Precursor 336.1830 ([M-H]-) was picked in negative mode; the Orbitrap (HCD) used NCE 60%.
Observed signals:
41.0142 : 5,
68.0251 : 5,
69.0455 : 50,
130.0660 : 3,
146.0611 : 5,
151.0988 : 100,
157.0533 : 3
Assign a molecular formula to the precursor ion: C19H22N5O-
Q: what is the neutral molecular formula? C19H23N5O
Functional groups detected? amide; benzene ring; indole; piperidine
Deduced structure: c1nnc(C2CCCCN2C(=O)Cc2c[nH]c3ccccc23)n1CC
Substance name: 1-[2-(4-ETHYL-4H-1,2,4-TRIAZOL-3-YL)PIPERIDIN-1-YL]-2-(1H-INDOL-3-YL)ETHAN-1-ONE
